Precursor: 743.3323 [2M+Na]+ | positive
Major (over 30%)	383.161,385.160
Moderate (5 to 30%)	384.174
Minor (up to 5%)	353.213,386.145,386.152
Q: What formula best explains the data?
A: C19H25ClN4O
Q: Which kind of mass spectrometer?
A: Bruker timsTOF Pro 2
Q: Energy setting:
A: 40 eV
Q: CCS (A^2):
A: 265.6
